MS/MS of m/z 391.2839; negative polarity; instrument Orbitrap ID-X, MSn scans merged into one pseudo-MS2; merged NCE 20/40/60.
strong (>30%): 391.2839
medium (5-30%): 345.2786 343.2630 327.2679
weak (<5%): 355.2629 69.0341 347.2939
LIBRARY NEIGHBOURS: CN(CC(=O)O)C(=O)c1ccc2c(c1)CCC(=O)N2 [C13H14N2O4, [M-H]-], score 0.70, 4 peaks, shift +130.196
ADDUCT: [M-H]-
NEUTRAL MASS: 392.2927
CANDIDATE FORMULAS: C25H41FS (-0.3 ppm), C19H41ClN4O2 (-1.6 ppm), C24H40O4 (-3.8 ppm); 9 CHNOPSFCl formulas within 5 ppm
FORMULA: C24H40O4
NP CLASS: Terpenoids / Steroids / Cholane steroids
GROUPS: carboxylic acid; alcohol; steroid-type tetracycle
NAME: Deoxycholic acid
SMILES: C(CC(=O)O)C(C)C1CCC2C3CCC4CC(O)CCC4(C)C3CC(O)C12C
MAIN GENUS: Homo
